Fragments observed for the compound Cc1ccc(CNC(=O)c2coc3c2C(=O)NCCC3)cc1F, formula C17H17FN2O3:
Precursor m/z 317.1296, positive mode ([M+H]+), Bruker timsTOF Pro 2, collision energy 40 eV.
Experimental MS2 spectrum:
Peak m/z, rel_int (%)
178.0504, 100
160.0400, 39
150.0193, 7
123.0608, 72
103.0547, 6
77.0389, 4
Ion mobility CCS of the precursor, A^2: 176.8
